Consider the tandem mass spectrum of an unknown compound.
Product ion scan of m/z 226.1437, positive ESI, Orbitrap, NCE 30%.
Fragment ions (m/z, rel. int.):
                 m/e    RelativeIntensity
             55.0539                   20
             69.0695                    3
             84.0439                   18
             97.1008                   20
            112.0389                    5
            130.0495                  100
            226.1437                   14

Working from [M+H]+: M = 226.1437 - 1.0073 = 225.1364 Da.
Formula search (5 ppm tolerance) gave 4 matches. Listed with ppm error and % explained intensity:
C12H19NO3 -0.3 ppm, 100%
C10H21F2NS +0.7 ppm, 86%
C6H20N5O2P +4.3 ppm, 14%
Anyone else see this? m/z 84.0439 fits C4H6NO+ from C12H19NO3 but nothing from C10H21F2NS.
Looks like C12H19NO3 is the answer: fragments fit, -0.3 ppm, RDBE 4.
The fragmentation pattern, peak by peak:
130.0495 C5H8NO3+, loss of C7H12
112.0389 C5H6NO2+, loss of C7H14O
97.1008 C7H13+, loss of C5H7NO3
84.0439 C4H6NO+, loss of C8H14O2
69.0695 C5H9+, loss of C7H11NO3
55.0539 C4H7+, loss of C8H13NO3
The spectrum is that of 1-(4-methylcyclohexyl)-5-oxopyrrolidine-3-carboxylic acid, C12H19NO3, SMILES CC1CCC(N2CC(C(=O)O)CC2=O)CC1.
